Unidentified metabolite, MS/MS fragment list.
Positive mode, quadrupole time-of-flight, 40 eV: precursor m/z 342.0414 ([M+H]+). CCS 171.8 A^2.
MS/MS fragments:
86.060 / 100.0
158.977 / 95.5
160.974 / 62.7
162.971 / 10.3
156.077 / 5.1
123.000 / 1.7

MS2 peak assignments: 158.977 C7H5Cl2+, 156.077 C6H10N3O2+, 86.060 C4H8NO+
Propose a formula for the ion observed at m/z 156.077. C6H10N3O2+
Assign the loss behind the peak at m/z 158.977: C7H9N3O3
From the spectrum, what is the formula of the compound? C14H13Cl2N3O3
Substructure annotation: amide, benzene ring, morpholine, aryl chloride
Translate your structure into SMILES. O=C(Cc1ccc(Cl)cc1Cl)N1CCOCC1c1ncon1
